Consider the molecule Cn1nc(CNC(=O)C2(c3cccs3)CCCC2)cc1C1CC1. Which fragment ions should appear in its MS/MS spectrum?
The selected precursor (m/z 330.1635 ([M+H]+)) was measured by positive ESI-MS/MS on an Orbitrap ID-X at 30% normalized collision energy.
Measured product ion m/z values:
DOMINANT: 135.091. INTERMEDIATE: 285.143 151.058. MINOR: 330.164 206.154.
